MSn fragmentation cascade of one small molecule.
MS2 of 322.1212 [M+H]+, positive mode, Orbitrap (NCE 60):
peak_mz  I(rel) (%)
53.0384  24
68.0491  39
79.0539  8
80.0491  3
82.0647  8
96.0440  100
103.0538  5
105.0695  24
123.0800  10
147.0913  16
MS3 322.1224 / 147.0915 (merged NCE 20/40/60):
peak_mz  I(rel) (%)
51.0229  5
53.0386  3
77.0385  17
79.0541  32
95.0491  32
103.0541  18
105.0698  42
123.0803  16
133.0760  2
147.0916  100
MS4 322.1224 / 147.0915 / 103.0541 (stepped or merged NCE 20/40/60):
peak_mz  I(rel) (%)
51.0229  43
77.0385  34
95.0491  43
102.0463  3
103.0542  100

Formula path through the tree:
C15H20N3O3S+, minus C6H9NO3S gives C9H11N2+, minus CH4N2 gives C8H7+
FORMULA	C15H19N3O3S
SMILES	Cc1cc(C)cc(-c2noc(CC3CNCCS3(=O)=O)n2)c1
NAME	2-{[3-(3,5-dimethylphenyl)-1,2,4-oxadiazol-5-yl]methyl}-1lambda6-thiomorpholine-1,1-dione
